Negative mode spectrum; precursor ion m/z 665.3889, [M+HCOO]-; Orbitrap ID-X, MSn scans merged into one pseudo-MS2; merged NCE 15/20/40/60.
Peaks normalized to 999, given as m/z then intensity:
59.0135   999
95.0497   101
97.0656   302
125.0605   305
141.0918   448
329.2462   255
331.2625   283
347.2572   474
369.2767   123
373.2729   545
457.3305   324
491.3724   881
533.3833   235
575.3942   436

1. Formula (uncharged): C35H56O9
2. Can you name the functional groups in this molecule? carboxylic acid, ester, alcohol, steroid-type tetracycle
3. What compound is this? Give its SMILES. C=C(C)C(O)CCC(C)(O)C1(O)CCC2(C)C1C(OC(C)=O)CC1C3(C)CCC(OC(=O)CC(=O)O)C(C)(C)C3CCC12C
4. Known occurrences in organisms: Betula pendula
